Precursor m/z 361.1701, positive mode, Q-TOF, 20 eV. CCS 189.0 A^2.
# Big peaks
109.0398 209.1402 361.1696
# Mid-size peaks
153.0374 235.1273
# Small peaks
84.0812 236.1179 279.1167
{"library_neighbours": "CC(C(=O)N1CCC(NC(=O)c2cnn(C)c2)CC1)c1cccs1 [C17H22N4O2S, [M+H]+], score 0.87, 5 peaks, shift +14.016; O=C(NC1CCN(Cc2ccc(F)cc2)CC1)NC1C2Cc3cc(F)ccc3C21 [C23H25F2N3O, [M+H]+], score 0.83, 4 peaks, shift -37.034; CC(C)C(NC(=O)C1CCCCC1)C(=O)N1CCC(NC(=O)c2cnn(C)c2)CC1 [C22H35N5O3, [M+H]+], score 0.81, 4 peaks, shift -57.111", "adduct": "[M+H]+", "formula": "C18H24N4O2S", "fragments": "235.1273 C13H19N2S+; 209.1402 C10H17N4O+; 153.0374 C8H9OS+; 109.0398 C5H5N2O+; 84.0812 C5H10N+", "diagnostic_ions": "84.0812 = tetrahydropyridinium (piperidine type)", "smiles": "Cn1cc(C(=O)NC2CCN(C(=O)CCCc3cccs3)CC2)cn1"}
